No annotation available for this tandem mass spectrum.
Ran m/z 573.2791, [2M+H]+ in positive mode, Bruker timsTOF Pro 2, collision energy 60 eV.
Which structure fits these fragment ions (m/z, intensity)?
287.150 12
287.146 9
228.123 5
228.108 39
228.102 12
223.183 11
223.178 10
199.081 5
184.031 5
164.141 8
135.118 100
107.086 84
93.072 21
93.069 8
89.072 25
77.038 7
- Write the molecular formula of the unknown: C13H22N2O3S
- Structure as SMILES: C(=O)(CN1C2CC3CCC2(CS1(=O)=O)C3(C)C)NC
- What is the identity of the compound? 2-[(1S,5R,7R)-10,10-dimethyl-3,3-dioxo-3lambda6-thia-4-azatricyclo[5.2.1.0,1,5]decan-4-yl]-N-methylacetamide
